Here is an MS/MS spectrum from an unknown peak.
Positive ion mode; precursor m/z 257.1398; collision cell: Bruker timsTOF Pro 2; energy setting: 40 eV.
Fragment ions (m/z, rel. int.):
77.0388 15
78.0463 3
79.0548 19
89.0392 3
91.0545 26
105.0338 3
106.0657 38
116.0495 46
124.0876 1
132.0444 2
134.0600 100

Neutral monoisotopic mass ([M+H]+): 257.1398 - 1.0073 = 256.1325 Da
Accurate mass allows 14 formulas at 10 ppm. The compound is C14H16N4O (+0.4 ppm, 9 rings plus double bonds).
Top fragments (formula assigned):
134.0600 C8H8NO+, loss of C6H9N3
116.0495 C8H6N+, loss of C6H11N3O
106.0657 C7H8N+, loss of C7H9N3O
91.0545 C7H7+, loss of C7H10N4O
79.0548 C6H7+, loss of C8H10N4O
Formula C14H16N4O - structure CNc1ccccc1C(=O)N1CCCc2n[nH]cc21.
